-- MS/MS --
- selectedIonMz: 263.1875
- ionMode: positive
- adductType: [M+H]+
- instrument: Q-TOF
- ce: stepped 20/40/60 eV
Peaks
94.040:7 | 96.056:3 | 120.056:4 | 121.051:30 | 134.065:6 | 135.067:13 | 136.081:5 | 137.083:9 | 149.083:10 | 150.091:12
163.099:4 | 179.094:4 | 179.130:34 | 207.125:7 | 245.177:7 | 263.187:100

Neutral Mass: 262.1794
Formula: C14H22N4O
Groups: morpholine
Smiles: CCNc1nccnc1N1CC(C)OC(C2CC2)C1
